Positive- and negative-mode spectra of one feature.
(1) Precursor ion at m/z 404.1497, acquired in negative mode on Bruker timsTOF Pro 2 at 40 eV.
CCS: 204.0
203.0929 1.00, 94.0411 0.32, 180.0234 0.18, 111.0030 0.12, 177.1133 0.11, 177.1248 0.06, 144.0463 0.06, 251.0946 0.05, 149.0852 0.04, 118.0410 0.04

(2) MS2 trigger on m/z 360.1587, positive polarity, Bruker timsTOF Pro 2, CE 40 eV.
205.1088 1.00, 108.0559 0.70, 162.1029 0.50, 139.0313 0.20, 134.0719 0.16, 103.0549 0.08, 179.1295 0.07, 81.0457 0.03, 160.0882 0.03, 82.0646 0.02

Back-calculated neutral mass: 359.1515 from 404.1497 as [M+HCOO]-, 359.1514 from 360.1587 as [M+H]+.
Question: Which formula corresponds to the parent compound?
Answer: C18H22ClN5O
Question: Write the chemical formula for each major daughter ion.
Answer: from the [M+H]+ precursor, 205.1088 C10H13N4O+; 162.1029 C9H12N3+; 139.0313 C8H8Cl+; 134.0719 C7H8N3+; 108.0559 C5H6N3+
Question: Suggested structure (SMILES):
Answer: CC(NC(=O)NC1CCN(c2cccnn2)CC1)c1cccc(Cl)c1
